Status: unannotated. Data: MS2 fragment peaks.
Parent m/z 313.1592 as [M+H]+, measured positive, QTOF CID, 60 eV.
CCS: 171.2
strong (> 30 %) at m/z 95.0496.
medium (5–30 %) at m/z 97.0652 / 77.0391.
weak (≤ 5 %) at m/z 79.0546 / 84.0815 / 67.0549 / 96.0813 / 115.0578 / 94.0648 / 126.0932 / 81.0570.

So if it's [M+H]+, the molecule itself is 313.1592 - 1.0073 = 312.1519 Da.
Formula: C15H24N2O3S, +3.7 ppm, RDBE 5 (one of 35 candidates at 10 ppm).
MS2 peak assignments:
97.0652 C6H9O+, loss of C9H16N2O2S
95.0496 C6H7O+, loss of C9H18N2O2S
77.0391 C6H5+, loss of C9H20N2O3S
Candidate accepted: CSC1(CNC(=O)N(C)C(C)c2ccco2)CCOCC1, C15H24N2O3S.
